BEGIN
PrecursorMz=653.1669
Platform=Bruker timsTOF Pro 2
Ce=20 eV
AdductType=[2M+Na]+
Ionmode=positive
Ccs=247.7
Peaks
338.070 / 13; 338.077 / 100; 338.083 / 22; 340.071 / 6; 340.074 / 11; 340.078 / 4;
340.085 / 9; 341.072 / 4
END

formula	C15H14ClN5O
